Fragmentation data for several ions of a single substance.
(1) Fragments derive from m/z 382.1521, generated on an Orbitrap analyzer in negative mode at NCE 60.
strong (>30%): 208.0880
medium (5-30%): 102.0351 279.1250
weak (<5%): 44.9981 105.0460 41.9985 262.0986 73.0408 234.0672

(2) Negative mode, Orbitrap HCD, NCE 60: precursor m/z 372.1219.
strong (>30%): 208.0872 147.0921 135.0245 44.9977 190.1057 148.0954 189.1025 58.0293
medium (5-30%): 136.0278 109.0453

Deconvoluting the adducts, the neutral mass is 337.1539 from 382.1521 as [M+HCOO]-; 337.1525 from 372.1219 as [M+Cl]-.
Best-fit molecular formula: C18H19N5O2
Fragment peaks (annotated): from the [M+Cl]- precursor, 208.0872 C13H10N3-, 147.0921 C9H11N2-, 58.0293 C2H4NO-
Predicted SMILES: CNC(=O)NCCC(=O)Nc1ccc(-n2ncc3ccccc32)cc1
